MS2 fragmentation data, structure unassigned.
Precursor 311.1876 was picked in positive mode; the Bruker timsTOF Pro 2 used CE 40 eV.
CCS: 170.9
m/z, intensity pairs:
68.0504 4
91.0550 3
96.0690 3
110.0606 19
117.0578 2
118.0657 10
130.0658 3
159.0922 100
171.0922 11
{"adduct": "[M+H]+", "formula": "C18H22N4O", "smiles": "Cc1noc(C)c1CN(C)Cc1cnc(C)n1-c1ccccc1"}
